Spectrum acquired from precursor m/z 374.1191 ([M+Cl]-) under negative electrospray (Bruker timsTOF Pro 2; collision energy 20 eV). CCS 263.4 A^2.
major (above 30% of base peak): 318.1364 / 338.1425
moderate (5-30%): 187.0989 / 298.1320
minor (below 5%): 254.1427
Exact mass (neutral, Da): 339.1507
Which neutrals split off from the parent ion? ClH (hydrogen chloride) to 338.1425
Formula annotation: C15H19F2N5O2
IHD? 8
Compound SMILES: Cc1cc(C)n(-c2ccc(NC(=O)N(CCO)CC(F)F)cn2)n1
